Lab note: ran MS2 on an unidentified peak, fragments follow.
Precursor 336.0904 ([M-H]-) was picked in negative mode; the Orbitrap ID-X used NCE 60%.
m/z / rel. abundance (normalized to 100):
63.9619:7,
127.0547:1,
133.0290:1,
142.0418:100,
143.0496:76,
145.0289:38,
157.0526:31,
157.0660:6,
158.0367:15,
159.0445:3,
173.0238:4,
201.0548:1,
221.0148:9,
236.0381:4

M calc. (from [M-H]-): 336.0904 + 1.0073 = 337.0977 Da
formula_candidates=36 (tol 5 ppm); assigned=C16H19NO5S; error=-2.1 ppm; rdbe=8
The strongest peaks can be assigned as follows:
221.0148 C10H7NO3S-, loss of C6H11O2
157.0660 C11H9O-, loss of C5H9NO4S
143.0496 C10H7O-, loss of C6H11NO4S
142.0418 C10H6O-, loss of C6H12NO4S
63.9619 O2S-, loss of C16H18NO3
All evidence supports C16H19NO5S with the connectivity COc1ccc(S(=O)(=O)NC(C(=O)O)C(C)C)c2ccccc12.
